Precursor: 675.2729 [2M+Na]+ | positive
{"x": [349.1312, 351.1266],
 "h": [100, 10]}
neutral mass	326.1413
formula	C14H22N4O3S
instrument	Bruker timsTOF Pro 2
collision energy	40 eV
ccs	243.3
